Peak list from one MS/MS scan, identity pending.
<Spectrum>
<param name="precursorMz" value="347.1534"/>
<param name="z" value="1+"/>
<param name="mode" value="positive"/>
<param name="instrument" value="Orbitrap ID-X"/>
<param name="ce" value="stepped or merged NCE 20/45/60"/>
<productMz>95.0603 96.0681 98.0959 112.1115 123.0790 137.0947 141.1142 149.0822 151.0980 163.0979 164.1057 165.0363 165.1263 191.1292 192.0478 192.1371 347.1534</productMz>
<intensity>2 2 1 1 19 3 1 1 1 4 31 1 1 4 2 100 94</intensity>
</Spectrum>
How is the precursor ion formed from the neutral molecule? [M+H]+. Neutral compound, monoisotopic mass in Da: 346.1463. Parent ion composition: C17H23N4O2S+. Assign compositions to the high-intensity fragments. 191.1292 C10H15N4+, 164.1057 C8H12N4+, 163.0979 C8H11N4+, 137.0947 C7H11N3+, 123.0790 C6H9N3+. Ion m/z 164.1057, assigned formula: C8H12N4+. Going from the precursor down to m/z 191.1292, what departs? C7H8O2S. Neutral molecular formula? C17H22N4O2S. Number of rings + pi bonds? 9. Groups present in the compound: aniline nitrogen; sulfonamide; benzene ring; pyrrolidine; pyrimidine. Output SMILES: Cc1ccc(S(=O)(=O)Nc2c(C)nc(N3CCCC3)nc2C)cc1.
